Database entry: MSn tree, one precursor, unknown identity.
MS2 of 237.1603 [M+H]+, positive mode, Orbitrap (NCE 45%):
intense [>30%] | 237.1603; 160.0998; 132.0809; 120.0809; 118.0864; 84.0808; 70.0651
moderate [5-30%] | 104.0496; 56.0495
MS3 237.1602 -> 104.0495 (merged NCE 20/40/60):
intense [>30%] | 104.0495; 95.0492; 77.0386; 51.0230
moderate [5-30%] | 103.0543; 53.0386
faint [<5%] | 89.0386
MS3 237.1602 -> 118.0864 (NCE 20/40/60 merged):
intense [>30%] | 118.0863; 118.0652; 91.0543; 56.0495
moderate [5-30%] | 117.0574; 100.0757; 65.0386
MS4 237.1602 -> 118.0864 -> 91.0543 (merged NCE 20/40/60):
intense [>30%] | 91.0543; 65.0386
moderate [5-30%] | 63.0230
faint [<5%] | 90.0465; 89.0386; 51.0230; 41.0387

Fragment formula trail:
C13H21N2O2+ -(C6H15NO2)-> C7H6N+
C13H21N2O2+ -(C8H9N)-> C5H12NO2+
1. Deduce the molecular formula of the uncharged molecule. C13H20N2O2
2. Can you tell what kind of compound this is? Piperazines
3. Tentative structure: OCC(O)CN1CCN(c2ccccc2)CC1
